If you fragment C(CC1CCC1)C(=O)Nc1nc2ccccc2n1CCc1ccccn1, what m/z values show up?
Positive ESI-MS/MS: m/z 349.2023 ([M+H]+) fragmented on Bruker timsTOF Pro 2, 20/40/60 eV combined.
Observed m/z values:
m/z 106.066(100) [C7H8N+] 244.146(64) [C14H18N3O+] 134.072(28) [C7H8N3+] 349.203(15) [C21H25N4O+] 78.035(6) [C5H4N+]
CCS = 187.0
